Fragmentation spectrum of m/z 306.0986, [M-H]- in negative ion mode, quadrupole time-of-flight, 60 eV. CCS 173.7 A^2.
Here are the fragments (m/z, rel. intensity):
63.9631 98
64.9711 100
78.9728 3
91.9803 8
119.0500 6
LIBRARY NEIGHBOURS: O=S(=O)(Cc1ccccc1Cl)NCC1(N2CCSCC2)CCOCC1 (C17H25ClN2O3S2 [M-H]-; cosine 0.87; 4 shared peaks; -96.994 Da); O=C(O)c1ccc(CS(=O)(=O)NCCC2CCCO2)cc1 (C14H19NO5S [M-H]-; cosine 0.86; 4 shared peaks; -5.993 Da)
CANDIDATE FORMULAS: C8H14F5N5O2 (-2.9 ppm), C16H18FNO2S (+5.4 ppm), C13H22FNO2S2 (-5.6 ppm); 37 CHNOPSFCl formulas within 10 ppm
FORMULA: C16H18FNO2S
PRECURSOR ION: C16H17FNO2S-
FRAGMENTS: 91.9803 CH2NO2S-; 64.9711 HO2S-; 63.9631 O2S-
SMILES: O=S(=O)(Cc1ccc(F)cc1)NCCCc1ccccc1
NAME: 1-(4-fluorophenyl)-N-(3-phenylpropyl)methanesulfonamide
